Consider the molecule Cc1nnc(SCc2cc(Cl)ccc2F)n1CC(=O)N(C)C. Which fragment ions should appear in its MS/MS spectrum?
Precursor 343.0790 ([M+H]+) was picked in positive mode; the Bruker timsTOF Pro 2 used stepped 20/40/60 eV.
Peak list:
143.0064 100 | 343.0799 76 | 107.0296 11 | 167.0934 6 | 108.0369 6 | 86.0604 6 | 129.0360 6 | 298.0216 6 |
156.0225 4 | 200.0733 4 | 116.9906 3 | 128.0280 3
